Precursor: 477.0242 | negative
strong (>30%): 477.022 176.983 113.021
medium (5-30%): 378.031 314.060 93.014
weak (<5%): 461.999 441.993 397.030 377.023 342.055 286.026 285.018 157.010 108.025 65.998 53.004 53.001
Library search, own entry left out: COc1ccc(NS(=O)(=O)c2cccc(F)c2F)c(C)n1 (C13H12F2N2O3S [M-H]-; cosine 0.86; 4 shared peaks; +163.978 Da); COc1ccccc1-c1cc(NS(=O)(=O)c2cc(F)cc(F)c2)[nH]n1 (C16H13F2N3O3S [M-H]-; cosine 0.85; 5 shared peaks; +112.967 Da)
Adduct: [M-H]-
Formula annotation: C20H13ClF2N4O4S
What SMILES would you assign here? COc1ncc(-c2ccc3ncc(Cl)c(=O)n3c2)cc1NS(=O)(=O)c1ccc(F)cc1F
Compound: PI3K/mTOR Inhibitor-2
Which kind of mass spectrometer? Orbitrap ID-X
CE: merged NCE 20/45/60
